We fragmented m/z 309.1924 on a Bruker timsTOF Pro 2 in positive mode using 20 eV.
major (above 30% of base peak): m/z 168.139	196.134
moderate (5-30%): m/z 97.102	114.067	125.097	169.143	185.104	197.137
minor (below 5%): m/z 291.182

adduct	[M+H]+
precursor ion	C15H25N4O3+
formula	C15H24N4O3
smiles	n1c(CNC(=O)C(C)NC(=O)CC2CCCCC2)noc1C
